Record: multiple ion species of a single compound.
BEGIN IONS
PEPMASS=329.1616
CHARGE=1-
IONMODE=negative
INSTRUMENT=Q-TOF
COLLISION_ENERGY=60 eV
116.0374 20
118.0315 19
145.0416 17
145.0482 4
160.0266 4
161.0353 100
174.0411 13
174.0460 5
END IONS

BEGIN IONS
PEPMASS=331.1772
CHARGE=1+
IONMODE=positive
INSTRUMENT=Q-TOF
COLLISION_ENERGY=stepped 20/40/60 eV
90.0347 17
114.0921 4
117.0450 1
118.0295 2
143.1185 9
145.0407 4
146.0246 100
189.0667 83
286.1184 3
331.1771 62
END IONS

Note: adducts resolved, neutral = 330.1689 from 329.1616 as [M-H]-, 330.1699 from 331.1772 as [M+H]+.
1. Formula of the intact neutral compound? C17H22N4O3
2. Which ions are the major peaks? from the [M-H]- precursor, 145.0416 C8H5N2O-
3. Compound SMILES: CN(C)C(=O)C1CCN(c2nc3ccccc3c(=O)n2CCO)C1
4. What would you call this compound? 1-[3-(2-hydroxyethyl)-4-oxo-3,4-dihydroquinazolin-2-yl]-N,N-dimethylpyrrolidine-3-carboxamide
